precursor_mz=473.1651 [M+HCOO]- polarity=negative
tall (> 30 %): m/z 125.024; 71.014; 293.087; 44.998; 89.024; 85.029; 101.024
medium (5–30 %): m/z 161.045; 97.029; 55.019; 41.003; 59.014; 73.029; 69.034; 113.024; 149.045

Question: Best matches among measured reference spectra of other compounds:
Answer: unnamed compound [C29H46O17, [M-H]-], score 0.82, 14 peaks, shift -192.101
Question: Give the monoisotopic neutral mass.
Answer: 428.1682
Question: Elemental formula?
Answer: C20H28O10
Question: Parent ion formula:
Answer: C21H29O12-
Question: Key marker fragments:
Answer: 59.014 = acetate or sugar cross-ring ion
Question: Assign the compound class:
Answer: Lipids and lipid-like molecules > Fatty Acyls > Fatty acyl glycosides
Question: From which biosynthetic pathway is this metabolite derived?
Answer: Shikimates and Phenylpropanoids > Phenylpropanoids (C6-C3) > Cinnamic acids and derivatives
Question: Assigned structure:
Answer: OCC1OC(OCC2OC(OCC=Cc3ccccc3)C(O)C(O)C2O)C(O)C1O
Question: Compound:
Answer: Rosarin
Question: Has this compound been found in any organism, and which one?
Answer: Rhodiola rosea, Rhodiola sachalinensis and others
Question: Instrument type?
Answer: Orbitrap ID-X, MSn scans merged into one pseudo-MS2
Question: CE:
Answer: stepped or merged NCE 20/30/40/60
